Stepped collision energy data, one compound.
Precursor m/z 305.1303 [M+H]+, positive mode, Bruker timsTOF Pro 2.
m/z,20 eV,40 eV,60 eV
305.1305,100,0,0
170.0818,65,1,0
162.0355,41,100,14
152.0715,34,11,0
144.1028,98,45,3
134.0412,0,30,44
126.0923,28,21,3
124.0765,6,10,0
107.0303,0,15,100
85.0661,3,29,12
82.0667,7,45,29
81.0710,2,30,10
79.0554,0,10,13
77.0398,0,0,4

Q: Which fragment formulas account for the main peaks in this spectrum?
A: 170.0818 C8H12NO3+, 162.0355 C9H5FNO+, 144.1028 C7H14NO2+, 134.0412 C8H5FN+, 126.0923 C7H12NO+, 85.0661 C5H9O+, 82.0667 C5H8N+, 81.0710 C6H9+
Q: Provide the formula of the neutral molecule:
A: C16H17FN2O3
Q: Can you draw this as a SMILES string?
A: O=C(O)CC1CCN(C(=O)c2cc3c(F)cccc3[nH]2)CC1
Q: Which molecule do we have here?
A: 2-[1-(4-fluoro-1H-indole-2-carbonyl)piperidin-4-yl]acetic acid
